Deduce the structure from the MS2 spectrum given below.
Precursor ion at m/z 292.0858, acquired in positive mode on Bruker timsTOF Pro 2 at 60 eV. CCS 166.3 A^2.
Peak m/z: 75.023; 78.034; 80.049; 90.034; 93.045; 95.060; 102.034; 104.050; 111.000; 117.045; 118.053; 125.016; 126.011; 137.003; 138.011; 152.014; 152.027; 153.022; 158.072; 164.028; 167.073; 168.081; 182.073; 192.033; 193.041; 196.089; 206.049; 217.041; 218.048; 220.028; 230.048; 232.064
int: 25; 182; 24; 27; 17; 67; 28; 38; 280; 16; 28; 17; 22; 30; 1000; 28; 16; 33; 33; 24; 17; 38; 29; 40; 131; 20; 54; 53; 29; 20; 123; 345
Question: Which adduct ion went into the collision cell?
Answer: [M+H]+
Question: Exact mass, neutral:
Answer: 291.0775
Question: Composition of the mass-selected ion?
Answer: C14H15ClN3O2+
Question: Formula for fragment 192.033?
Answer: C9H7ClN3+
Question: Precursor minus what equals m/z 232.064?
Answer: C2H4O2
Question: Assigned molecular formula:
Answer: C14H14ClN3O2
Question: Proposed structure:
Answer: COC(=O)C1CCn2c(nnc2-c2cccc(Cl)c2)C1
Question: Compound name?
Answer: methyl 3-(3-chlorophenyl)-5H,6H,7H,8H-[1,2,4]triazolo[4,3-a]pyridine-7-carboxylate
